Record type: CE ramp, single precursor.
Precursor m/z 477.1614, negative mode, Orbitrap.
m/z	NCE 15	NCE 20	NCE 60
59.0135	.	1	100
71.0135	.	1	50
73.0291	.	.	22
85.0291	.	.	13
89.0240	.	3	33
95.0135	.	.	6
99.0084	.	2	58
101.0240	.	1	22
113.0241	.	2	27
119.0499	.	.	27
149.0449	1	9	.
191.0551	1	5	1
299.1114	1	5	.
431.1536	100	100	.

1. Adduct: [M+HCOO]-
2. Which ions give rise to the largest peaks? 119.0499 C8H7O-, 113.0241 C5H5O3-, 101.0240 C4H5O3-, 99.0084 C4H3O3-, 89.0240 C3H5O3-, 85.0291 C4H5O2-, 73.0291 C3H5O2-, 71.0135 C3H3O2-
3. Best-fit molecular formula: C19H28O11
4. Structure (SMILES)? OCC1OC(OCCc2ccc(O)cc2)C(OC2OCC(O)(CO)C2O)C(O)C1O
5. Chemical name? Darendoside A
